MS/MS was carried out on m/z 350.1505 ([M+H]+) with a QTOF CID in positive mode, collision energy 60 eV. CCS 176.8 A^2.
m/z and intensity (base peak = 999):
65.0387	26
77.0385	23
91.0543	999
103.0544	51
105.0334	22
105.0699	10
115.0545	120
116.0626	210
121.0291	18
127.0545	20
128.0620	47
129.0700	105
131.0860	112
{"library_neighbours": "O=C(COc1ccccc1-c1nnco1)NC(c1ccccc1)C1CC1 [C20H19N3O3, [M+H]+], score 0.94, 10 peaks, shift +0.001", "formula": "C20H19N3O3", "smiles": "O=C(COc1cccc(-c2nnco2)c1)NC(c1ccccc1)C1CC1"}
